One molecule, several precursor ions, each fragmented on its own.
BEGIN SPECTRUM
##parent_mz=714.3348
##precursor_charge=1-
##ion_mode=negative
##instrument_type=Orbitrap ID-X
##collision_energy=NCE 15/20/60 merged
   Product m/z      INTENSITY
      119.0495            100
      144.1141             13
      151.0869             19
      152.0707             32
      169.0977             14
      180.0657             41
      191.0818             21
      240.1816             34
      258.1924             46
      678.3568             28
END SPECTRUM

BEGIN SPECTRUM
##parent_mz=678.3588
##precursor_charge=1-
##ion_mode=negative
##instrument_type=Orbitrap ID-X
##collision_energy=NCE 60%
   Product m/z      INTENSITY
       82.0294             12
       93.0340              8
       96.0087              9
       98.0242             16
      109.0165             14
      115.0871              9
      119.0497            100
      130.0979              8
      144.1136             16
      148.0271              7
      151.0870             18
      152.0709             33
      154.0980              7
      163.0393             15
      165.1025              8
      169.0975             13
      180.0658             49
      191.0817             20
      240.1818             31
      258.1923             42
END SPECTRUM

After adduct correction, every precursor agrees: 679.3654 from 714.3348 as [M+Cl]-; 679.3661 from 678.3588 as [M-H]-.
Q: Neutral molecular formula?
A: C30H49N9O9
Q: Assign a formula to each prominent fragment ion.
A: from the [M-H]- precursor, 258.1923 C11H24N5O2-; 240.1818 C11H22N5O-; 191.0817 C10H11N2O2-; 180.0658 C9H10NO3-; 119.0497 C8H7O-
Q: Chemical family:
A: Organic acids and derivatives > Carboxylic acids and derivatives > Amino acids, peptides, and analogues
Q: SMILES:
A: CC(C)C(NC(=O)C(CC(=O)O)NC(=O)C(CCCCN)NC(=O)C(N)CCCN=C(N)N)C(=O)NC(Cc1ccc(O)cc1)C(=O)O
Q: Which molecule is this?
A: Thymopentin
